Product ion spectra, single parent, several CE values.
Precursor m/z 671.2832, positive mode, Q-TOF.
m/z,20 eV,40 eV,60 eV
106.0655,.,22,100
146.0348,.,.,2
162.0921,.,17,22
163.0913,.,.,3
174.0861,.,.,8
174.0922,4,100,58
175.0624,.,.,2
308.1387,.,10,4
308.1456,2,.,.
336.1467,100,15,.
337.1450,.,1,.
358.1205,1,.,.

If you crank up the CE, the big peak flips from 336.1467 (C18H18N5O2+) to 106.0655 (C7H8N+).
- Precursor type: [2M+H]+
- Peak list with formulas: 336.1467 C18H18N5O2+, 174.0922 C11H12NO+, 162.0921 C10H12NO+, 106.0655 C7H8N+
- Determine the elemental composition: C18H17N5O2
- Suggested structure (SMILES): O=C(NCc1ccc(NC(=O)C2CC2)cc1)c1ccc2[nH]nnc2c1
